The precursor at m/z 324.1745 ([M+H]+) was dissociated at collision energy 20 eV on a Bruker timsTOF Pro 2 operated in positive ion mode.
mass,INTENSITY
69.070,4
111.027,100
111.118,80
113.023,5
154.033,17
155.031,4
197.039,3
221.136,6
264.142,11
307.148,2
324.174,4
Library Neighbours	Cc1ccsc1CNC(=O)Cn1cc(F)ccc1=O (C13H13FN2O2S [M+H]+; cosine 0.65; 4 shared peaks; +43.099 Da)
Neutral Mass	323.1667
Candidate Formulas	C16H25N3O2S (+1.5 ppm), C13H26FN3O3S (-2.1 ppm), C21H22FNO (-4.1 ppm); 28 CHNOPSFCl formulas within 10 ppm
Formula	C16H25N3O2S
Smiles	C1CC(C)(NC(=O)CC(NC(N)=O)c2cccs2)CCC1C
